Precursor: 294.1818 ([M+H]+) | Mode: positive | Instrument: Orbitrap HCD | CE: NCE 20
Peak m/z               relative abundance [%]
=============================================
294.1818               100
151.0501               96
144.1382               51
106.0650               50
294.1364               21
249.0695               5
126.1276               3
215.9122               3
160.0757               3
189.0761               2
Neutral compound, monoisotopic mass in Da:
293.1739
State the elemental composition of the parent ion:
C15H24N3O3+
Give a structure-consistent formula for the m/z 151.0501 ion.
C7H7N2O2+
Q: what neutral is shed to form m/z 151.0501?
C8H17NO
Elemental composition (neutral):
C15H23N3O3
Functional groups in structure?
alcohol, methoxy, urea, pyridine
Putative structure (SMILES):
n1ccc(NC(=O)N2CCC(O)CC(C)(C)C2)cc1OC
